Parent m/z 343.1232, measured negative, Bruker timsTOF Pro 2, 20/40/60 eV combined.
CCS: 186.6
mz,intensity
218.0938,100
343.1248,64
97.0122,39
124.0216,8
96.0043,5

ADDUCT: [M-H]-
NEUTRAL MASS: 344.1307
PRECURSOR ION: C17H19N4O2S-
FRAGMENTS: 218.0938 C11H12N3O2-; 124.0216 C6H6NS-; 96.0043 C5H4S-
FORMULA: C17H20N4O2S
SMILES: CN(C)Cc1ccc(C(N)=O)cc1NC(=O)c1scnc1C1CC1
NAME: N-{5-carbamoyl-2-[(dimethylamino)methyl]phenyl}-4-cyclopropyl-1,3-thiazole-5-carboxamide
